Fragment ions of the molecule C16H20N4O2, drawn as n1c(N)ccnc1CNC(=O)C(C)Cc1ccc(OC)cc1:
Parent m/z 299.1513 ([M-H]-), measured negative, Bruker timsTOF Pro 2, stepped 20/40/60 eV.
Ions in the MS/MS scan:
strong (>30%): 299.1523 [C16H19N4O2-] 123.0671 [C5H7N4-]
medium (5-30%): 137.0822 [C6H9N4-] 94.0408 [C4H4N3-]
weak (<5%): 133.0652 [C9H9O-] 119.0493 [C8H7O-] 107.0482
Collision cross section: 168.3
